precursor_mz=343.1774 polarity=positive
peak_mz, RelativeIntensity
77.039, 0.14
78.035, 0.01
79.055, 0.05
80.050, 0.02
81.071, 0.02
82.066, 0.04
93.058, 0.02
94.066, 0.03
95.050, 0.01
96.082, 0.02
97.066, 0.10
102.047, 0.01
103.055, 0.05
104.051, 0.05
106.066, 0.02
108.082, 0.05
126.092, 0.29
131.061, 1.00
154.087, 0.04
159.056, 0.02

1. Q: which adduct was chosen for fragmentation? [M+H]+
2. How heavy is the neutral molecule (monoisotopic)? 342.1692
3. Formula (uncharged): C18H22N4O3
4. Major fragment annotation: 154.087 C8H12NO2+, 131.061 C8H7N2+, 126.092 C7H12NO+, 108.082 C7H10N+, 104.051 C7H6N+, 97.066 C6H9O+, 79.055 C6H7+, 77.039 C6H5+
5. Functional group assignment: amide, benzene ring, pyrrolidine, pyrazole
6. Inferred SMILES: CNC(=O)C12CCOCC1CN(C(=O)Cc1ccc3cn[nH]c3c1)C2
7. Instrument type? Bruker timsTOF Pro 2
8. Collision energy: 60 eV
9. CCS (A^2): 185.6
